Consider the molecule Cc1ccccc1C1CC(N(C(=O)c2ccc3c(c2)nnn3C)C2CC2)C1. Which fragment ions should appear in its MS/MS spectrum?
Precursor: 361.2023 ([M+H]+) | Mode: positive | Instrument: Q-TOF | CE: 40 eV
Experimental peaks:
[91.0547,8] <C7H7+>;[104.0498,39] <C7H6N+>;[105.0340,5] <C7H5O+>;[105.0702,26] <C8H9+>;[115.0543,5] <C9H7+>;[117.0214,9];[117.0704,19] <C9H9+>;[129.0696,6] <C10H9+>;
[130.0782,24] <C10H10+>;[132.0449,100];[133.0637,5];[143.0860,7] <C11H11+>;[145.1016,42] <C11H13+>;[160.0510,64] <C8H6N3O+>;[217.1088,8] <C11H13N4O+>;[243.1249,6] <C13H15N4O+>
CCS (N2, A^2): 195.0
